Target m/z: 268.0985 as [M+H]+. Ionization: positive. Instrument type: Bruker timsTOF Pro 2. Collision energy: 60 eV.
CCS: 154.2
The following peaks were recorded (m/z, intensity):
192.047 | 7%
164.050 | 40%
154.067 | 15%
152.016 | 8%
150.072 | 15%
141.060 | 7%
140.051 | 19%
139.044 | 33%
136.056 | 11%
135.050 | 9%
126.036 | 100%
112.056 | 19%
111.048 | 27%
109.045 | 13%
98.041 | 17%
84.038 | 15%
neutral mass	267.0907
formula	C13H14FNO4
groups	carboxylic acid, amide, methoxy, benzene ring, aryl fluoride
smiles	COc1ccc(N(C)C(=O)C2(C(=O)O)CC2)cc1F
name	1-[(3-fluoro-4-methoxyphenyl)(methyl)carbamoyl]cyclopropane-1-carboxylic acid
